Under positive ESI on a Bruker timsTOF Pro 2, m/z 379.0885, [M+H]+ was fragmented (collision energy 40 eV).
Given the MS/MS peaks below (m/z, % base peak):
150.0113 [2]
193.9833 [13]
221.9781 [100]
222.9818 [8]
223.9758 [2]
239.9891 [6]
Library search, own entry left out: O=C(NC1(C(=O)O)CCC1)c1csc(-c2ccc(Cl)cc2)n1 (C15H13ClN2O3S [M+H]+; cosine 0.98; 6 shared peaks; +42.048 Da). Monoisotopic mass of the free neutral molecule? 378.0805. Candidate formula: C18H19ClN2O3S. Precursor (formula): C18H20ClN2O3S+. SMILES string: O=C(O)CCC1CCCN(C(=O)c2csc(-c3ccccc3Cl)n2)C1.
